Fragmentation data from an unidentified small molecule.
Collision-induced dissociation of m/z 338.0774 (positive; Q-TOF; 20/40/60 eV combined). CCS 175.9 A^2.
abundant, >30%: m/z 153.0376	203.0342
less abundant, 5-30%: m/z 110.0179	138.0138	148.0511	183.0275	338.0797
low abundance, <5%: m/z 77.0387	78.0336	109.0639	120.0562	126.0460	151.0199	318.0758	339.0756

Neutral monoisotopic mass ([M+H]+): 338.0774 - 1.0073 = 337.0701 Da
Accurate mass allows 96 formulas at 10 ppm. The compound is C15H13F2N3O2S (+1.4 ppm, 10 rings plus double bonds).
Explaining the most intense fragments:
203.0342 C9H9F2OS+, loss of C6H5N3O
183.0275 C9H8FOS+, loss of C6H6FN3O
148.0511 C7H6N3O+, loss of C8H8F2OS
Assign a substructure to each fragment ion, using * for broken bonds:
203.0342 *Cc1ccc(SC(F)F)c(OC)c1
148.0511 *Cn1nc2ccccn2c1=O
Identified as COc1cc(Cn2nc3ccccn3c2=O)ccc1SC(F)F (molecular formula C15H13F2N3O2S).
